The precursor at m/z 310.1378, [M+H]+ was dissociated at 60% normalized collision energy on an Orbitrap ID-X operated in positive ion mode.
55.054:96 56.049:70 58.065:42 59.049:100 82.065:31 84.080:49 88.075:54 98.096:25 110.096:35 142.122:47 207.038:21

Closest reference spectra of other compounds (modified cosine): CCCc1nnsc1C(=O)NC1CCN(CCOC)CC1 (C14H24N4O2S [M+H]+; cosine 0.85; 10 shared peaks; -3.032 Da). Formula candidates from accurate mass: C15H20FN3OS (-1.9 ppm), C10H23N5O2S2 (+3.9 ppm), C17H24ClNS (-4.1 ppm); 15 CHNOPSFCl formulas within 5 ppm. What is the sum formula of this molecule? C15H20FN3OS. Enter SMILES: COCCN1CCC(Nc2nc3cccc(F)c3s2)CC1.
